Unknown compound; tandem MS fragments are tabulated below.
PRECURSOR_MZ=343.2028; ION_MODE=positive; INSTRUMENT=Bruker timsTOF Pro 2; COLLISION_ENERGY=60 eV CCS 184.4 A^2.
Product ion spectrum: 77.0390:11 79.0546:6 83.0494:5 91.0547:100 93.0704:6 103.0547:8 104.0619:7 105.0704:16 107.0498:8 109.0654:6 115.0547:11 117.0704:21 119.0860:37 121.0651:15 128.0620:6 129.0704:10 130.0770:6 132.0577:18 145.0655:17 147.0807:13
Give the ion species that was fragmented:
[M+H]+
What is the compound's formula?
C20H26N2O3
Which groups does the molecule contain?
secondary amine, benzene ring
What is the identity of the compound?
({2-[(oxolan-2-yl)methoxy]phenyl}methyl)[(4,5,6,7-tetrahydro-1,2-benzoxazol-3-yl)methyl]amine
Identify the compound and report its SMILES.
c1ccc(CNCc2noc3c2CCCC3)c(OCC2CCCO2)c1
